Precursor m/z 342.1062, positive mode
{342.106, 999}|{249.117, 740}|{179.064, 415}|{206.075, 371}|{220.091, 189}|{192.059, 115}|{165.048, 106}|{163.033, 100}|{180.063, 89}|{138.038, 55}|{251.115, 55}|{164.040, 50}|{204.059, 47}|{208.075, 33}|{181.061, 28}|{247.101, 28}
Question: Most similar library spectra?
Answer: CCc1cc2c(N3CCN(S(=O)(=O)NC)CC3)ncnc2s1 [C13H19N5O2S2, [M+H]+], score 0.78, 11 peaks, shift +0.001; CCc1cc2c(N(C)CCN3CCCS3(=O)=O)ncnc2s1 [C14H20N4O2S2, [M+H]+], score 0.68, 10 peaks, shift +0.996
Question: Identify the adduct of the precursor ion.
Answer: [M+H]+
Question: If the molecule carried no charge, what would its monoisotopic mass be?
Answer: 341.0980
Question: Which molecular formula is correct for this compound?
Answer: C13H19N5O2S2
Question: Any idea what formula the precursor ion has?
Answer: C13H20N5O2S2+
Question: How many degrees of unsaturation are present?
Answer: 7
Question: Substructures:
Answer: sulfonamide, piperazine, thiophene, pyrimidine
Question: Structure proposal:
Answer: CNS(=O)(=O)N1CCN(c2nc(C)nc3scc(C)c23)CC1
Question: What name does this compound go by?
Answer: 4-{2,5-dimethylthieno[2,3-d]pyrimidin-4-yl}-N-methylpiperazine-1-sulfonamide
Question: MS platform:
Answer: Bruker timsTOF Pro 2
Question: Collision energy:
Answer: stepped 20/40/60 eV
Question: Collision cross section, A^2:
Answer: 169.0
